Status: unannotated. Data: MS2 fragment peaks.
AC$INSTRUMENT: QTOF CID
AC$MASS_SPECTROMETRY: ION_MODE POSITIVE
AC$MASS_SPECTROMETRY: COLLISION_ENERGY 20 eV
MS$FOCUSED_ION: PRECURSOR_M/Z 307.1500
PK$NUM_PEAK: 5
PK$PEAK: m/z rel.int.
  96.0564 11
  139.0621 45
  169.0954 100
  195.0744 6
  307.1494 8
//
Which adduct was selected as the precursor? [M+H]+
Predicted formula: C11H17F3N6O
Structure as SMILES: Cn1cnc(CNC(=O)N2CCN(CC(F)(F)F)CC2)n1
